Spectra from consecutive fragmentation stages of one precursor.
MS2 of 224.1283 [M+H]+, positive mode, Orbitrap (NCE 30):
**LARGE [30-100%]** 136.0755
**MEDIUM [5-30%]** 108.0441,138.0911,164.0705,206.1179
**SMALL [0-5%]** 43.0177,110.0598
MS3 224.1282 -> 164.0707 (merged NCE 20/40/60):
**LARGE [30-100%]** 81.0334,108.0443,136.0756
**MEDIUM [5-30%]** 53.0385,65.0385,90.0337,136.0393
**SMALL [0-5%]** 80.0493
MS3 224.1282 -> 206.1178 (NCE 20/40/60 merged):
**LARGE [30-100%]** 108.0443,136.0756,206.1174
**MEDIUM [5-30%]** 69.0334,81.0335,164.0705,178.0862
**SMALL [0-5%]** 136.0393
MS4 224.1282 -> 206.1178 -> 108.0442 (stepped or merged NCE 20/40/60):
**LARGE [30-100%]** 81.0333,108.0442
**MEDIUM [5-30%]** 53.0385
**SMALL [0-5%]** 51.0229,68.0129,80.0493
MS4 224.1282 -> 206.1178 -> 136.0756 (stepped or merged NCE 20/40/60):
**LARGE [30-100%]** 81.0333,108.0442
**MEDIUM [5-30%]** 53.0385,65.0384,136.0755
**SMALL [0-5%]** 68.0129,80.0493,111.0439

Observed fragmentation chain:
C12H18NO3+ -(C3H8O)-> C9H10NO2+
C12H18NO3+ -(H2O)-> C12H16NO2+ -(C6H10O)-> C6H6NO+
C12H18NO3+ -(H2O)-> C12H16NO2+ -(C4H6O)-> C8H10NO+
Formula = C12H17NO3
Smiles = CCOc1ccc(NC(=O)CC(C)O)cc1
Name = Bucetin
